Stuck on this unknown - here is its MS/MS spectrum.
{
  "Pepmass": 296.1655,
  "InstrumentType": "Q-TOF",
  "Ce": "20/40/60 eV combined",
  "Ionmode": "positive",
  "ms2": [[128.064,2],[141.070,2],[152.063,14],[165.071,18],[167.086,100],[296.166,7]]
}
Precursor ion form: [M+H]+
What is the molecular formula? C19H21NO2
Structural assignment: O=C(O)C1CCCN(Cc2ccc(-c3ccccc3)cc2)C1
